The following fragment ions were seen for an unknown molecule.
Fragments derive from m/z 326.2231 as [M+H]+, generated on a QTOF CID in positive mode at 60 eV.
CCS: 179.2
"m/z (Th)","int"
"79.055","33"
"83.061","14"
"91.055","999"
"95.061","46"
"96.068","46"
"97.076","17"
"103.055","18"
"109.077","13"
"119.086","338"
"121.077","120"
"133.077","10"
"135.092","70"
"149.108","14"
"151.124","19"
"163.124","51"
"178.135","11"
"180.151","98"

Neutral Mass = 325.2154
Precursor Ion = C20H28N3O+
Fragments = 180.151 C10H18N3+; 163.124 C10H15N2+; 135.092 C8H11N2+; 121.077 C7H9N2+; 119.086 C9H11+
Formula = C20H27N3O
Rdbe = 9
Groups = amide, benzene ring, piperidine, imidazole
Smiles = Cn1ccnc1CC1CCCN(C(=O)C(C)(C)c2ccccc2)C1
